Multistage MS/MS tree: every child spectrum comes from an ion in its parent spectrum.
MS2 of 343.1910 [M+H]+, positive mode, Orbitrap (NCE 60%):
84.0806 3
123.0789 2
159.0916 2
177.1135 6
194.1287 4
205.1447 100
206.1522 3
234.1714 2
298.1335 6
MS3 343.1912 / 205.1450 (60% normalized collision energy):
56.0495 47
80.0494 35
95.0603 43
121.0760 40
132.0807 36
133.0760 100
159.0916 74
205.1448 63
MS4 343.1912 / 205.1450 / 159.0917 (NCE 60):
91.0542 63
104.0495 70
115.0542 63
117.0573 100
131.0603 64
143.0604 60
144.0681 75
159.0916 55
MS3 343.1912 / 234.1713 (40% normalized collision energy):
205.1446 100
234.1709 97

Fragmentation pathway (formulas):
C14H27N6O2S+, minus C3H10N2O2S gives C11H17N4+, minus CH6N2 gives C10H11N2+
C14H27N6O2S+, minus C2H7NO2S gives C12H20N5+
FORMULA	C14H26N6O2S
CLASS	Organic nitrogen compounds > Organonitrogen compounds > Amines
SMILES	Cc1cc(N2CCCCC2)nc(NCCNS(=O)(=O)N(C)C)n1
